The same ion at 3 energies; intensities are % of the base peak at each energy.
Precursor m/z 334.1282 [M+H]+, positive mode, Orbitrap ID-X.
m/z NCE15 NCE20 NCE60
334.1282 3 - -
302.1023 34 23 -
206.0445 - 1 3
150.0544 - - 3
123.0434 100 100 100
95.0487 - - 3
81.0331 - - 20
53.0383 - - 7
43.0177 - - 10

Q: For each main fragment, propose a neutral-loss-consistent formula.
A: 302.1023 C16H16NO5+; 123.0434 C7H7O2+; 81.0331 C5H5O+; 43.0177 C2H3O+
Q: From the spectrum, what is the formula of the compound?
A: C17H19NO6
Q: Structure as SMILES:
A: COC(=O)c1cc(OC)c(OC)cc1NC(=O)c1cc(C)oc1C
